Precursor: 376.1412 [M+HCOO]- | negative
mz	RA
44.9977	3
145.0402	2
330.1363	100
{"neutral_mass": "331.1433", "candidate_formulas": "C19H17N5O (-0.9 ppm), C9H23F2N7S2 (+1.7 ppm), C9H23FN5O5P (+2.8 ppm), C16H23F2NO2S (+3.7 ppm); 21 CHNOPSFCl formulas within 5 ppm", "formula": "C19H17N5O", "fragments": "330.1363 C19H16N5O-", "smiles": "Cn1c(CCNC(=O)c2cccc(C#N)c2)nnc1-c1ccccc1", "instrument": "Orbitrap ID-X", "collision_energy": "15% (normalized)"}
